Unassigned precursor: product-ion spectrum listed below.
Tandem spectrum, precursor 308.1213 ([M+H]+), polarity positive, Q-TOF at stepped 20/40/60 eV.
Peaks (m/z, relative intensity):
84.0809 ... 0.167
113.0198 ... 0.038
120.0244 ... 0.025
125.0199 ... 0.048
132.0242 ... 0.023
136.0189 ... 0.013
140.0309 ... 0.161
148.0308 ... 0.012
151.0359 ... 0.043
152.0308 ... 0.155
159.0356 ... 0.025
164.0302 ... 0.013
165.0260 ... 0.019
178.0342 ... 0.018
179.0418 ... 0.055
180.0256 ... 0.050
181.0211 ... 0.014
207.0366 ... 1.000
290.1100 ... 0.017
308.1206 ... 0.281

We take [M+H]+, so the intact neutral weighs 308.1213 - 1.0073 = 307.1140 Da.
Candidate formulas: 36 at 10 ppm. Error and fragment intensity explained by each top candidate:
C15H15F2N3O2 +2.6 ppm, 97%
C9H17N5O7 +4.0 ppm, 77%
C7H19F2N5O4S +4.7 ppm, 69%
C8H12F3N9O +7.6 ppm, 93%
Final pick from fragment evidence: C15H15F2N3O2, at +2.6 ppm, RDBE 9.
What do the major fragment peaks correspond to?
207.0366 C10H5F2N2O+, loss of C5H11NO
179.0418 C9H5F2N2+, loss of C6H11NO2
113.0198 C6H3F2+, loss of C9H13N3O2
84.0809 C5H10N+, loss of C10H6F2N2O2
Note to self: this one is C1CCC(CO)N1C(=O)c1cnn(-c2ccc(F)cc2F)c1, C15H15F2N3O2.
